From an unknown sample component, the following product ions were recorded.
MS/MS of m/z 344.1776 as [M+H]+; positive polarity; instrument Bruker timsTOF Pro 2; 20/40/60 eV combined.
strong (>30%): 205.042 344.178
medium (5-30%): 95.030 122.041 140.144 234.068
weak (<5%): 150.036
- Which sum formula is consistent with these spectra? C19H22FN3O2
- What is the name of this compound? rac-3-[(3aR,6aR)-3,3-dimethyl-octahydrocyclopenta[b]pyrrole-1-carbonyl]-1-(3-fluorophenyl)-1H-pyrazol-4-ol
- Structure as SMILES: CC1(C)CN(C(=O)c2nn(-c3cccc(F)c3)cc2O)C2CCCC21
